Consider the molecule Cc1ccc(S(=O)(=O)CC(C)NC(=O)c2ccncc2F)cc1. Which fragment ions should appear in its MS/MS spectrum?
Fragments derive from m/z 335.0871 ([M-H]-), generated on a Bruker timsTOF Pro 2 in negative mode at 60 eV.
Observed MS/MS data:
63.963 = 100 O2S-
78.986 = 73 CH3O2S-
91.056 = 66 C7H7-
96.025 = 12 C5H3FN-
96.028 = 6
107.051 = 13
107.054 = 11
155.016 = 14
169.031 = 5
Ion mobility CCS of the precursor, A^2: 170.2
